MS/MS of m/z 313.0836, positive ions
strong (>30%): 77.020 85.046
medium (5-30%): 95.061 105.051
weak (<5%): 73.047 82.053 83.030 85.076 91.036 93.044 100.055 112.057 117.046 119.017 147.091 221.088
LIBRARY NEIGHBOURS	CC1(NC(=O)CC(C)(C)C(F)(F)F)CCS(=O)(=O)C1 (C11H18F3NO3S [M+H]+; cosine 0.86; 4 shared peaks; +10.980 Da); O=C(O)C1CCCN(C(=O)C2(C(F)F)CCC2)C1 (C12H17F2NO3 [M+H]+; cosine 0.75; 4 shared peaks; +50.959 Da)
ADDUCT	[M+H]+
CANDIDATE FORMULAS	C14H17FN2OS2 (-1.0 ppm), C11H15F3N2O3S (+2.5 ppm), C22H10F2 (+4.1 ppm); 68 CHNOPSFCl formulas within 10 ppm
FORMULA	C11H15F3N2O3S
FRAGMENTS	119.017 C4H7O2S+, 105.051 C5H7F2+, 85.046 C5H6F+, 83.030 C5H4F+, 77.020 C3H3F2+
RDBE	4
SMILES	CC(C)(Cc1nc(C2CCS(=O)(=O)C2)no1)C(F)(F)F
INSTRUMENT	Bruker timsTOF Pro 2
COLLISION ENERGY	60 eV
CCS	159.7
